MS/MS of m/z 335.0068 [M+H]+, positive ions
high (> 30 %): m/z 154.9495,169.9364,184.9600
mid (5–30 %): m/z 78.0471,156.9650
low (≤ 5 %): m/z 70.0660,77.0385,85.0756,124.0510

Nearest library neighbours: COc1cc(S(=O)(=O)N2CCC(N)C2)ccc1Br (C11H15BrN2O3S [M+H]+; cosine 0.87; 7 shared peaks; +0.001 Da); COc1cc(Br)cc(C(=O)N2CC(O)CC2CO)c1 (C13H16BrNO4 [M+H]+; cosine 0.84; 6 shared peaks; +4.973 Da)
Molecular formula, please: C11H15BrN2O3S
Peak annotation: 184.9600 C7H6BrO+, 169.9364 C6H3BrO+, 154.9495 C6H4Br+
Functional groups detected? methoxy; primary amine; sulfonamide; benzene ring; pyrrolidine; aryl bromide
Structural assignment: COc1ccc(Br)c(S(=O)(=O)N2CCC(N)C2)c1
Which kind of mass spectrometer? Bruker timsTOF Pro 2
CE: 40 eV
CCS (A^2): 166.3
